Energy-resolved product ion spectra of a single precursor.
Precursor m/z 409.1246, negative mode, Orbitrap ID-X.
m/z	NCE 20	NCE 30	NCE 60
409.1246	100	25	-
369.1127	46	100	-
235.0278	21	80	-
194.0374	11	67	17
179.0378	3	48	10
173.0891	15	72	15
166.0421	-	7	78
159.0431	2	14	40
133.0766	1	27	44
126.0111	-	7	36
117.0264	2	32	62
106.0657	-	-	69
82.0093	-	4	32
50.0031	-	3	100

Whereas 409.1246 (C19H20ClF2N4O2-) is the most intense fragment under gentle conditions, 50.0031 (C3N-) prevails under harsh ones.
1. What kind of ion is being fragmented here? [M-H]-
2. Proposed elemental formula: C19H21ClF2N4O2
3. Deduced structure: FC(F)c1c(C(=O)NC2CCN(c3ccc(Cl)cc3)C2=O)cnn1CC(C)C
4. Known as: N-[1-(4-chlorophenyl)-2-oxopyrrolidin-3-yl]-5-(difluoromethyl)-1-(2-methylpropyl)-1H-pyrazole-4-carboxamide
